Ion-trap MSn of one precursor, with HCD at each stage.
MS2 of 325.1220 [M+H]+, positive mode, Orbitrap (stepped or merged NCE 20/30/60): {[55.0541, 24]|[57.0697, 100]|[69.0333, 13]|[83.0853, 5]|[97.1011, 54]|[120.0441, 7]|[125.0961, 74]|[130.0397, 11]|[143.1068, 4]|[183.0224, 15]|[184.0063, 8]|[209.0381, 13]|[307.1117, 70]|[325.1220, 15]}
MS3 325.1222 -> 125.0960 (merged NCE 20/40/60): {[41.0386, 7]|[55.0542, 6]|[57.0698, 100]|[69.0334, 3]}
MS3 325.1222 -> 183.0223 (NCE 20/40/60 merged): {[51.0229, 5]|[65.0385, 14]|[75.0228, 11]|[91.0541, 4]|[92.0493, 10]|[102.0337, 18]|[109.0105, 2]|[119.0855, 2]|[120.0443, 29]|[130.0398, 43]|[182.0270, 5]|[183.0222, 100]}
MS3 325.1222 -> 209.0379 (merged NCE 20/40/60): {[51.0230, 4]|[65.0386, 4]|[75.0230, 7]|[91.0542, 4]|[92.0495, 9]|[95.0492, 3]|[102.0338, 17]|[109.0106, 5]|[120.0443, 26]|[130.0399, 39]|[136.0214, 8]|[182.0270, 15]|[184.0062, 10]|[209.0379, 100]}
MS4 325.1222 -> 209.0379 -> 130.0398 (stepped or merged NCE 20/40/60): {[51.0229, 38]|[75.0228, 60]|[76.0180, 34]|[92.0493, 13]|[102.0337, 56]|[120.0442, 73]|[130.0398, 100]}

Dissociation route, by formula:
C15H21N2O4S+ -(C7H8N2O3S)-> C8H13O+
C15H21N2O4S+ -(C8H14O2)-> C7H7N2O2S+
C15H21N2O4S+ -(C6H12O2)-> C9H9N2O2S+
Q: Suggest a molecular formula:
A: C15H20N2O4S
Q: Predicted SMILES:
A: CC(C)(C)CC(CC(=O)O)NS(=O)(=O)c1ccccc1C#N
